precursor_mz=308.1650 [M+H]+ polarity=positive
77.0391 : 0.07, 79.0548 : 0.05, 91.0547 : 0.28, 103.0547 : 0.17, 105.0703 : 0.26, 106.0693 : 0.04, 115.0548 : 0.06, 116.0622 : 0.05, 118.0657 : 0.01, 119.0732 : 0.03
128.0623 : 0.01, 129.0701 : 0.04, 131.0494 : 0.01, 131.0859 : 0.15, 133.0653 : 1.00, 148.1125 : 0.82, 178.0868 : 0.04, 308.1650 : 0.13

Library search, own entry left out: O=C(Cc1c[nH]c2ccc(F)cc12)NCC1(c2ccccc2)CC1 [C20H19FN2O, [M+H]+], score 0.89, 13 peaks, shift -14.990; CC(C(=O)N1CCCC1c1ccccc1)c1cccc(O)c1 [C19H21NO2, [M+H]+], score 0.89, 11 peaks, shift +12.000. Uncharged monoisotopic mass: 307.1572. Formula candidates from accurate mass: C14H27Cl2N3 (-1.6 ppm), C20H21NO2 (+1.6 ppm), C17H25NO2S (-9.4 ppm); 23 CHNOPSFCl formulas within 10 ppm. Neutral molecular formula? C20H21NO2. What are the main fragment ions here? 148.1125 C10H14N+, 133.0653 C9H9O+, 131.0859 C10H11+, 115.0548 C9H7+, 105.0703 C8H9+, 103.0547 C8H7+, 91.0547 C7H7+, 77.0391 C6H5+. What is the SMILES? c1(O)cccc2c1C(C(=O)NCC1(c3ccccc3)CC1)CC2. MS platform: Bruker timsTOF Pro 2. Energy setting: stepped 20/40/60 eV. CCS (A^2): 172.5.
